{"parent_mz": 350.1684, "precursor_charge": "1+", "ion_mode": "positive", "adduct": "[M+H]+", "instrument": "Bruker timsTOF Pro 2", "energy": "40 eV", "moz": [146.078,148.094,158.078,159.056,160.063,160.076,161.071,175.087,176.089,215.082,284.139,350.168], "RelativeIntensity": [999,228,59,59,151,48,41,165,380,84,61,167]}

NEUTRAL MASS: 349.1602
PRECURSOR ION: C18H22F2N3O2+
FRAGMENTS: 176.089 C8H12F2NO+, 175.087 C10H11N2O+, 160.063 C9H8N2O+, 148.094 C7H12F2N+, 146.078 C7H10F2N+
FORMULA: C18H21F2N3O2
RDBE: 9
GROUPS: amide, methoxy, tertiary amine, benzene ring, pyridine, piperidine
SMILES: COc1ccc(NC(=O)C2CCN(CC(F)F)CC2)c2cccnc12
